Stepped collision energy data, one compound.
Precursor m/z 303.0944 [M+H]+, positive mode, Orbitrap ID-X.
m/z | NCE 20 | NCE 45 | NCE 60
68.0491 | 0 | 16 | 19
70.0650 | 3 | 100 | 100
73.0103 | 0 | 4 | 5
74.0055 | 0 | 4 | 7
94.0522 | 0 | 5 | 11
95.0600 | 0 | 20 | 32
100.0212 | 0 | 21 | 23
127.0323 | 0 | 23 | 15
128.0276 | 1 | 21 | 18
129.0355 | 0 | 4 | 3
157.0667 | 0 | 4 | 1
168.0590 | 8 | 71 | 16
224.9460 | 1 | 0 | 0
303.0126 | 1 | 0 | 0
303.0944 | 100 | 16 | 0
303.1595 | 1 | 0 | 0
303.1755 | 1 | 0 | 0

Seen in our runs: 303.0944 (C11H19N4O2S2+) tops the low-energy scan, 70.0650 (C4H8N+) tops the high-energy scan.
Fragments	168.0590 C7H10N3S+, 128.0276 C4H6N3S+, 127.0323 C5H7N2S+, 100.0212 C4H6NS+, 95.0600 C5H7N2+, 70.0650 C4H8N+, 68.0491 C4H6N+
Formula	C11H18N4O2S2
Smiles	Cc1nsc(N2CCC(N(C)S(=O)(=O)C3CC3)C2)n1
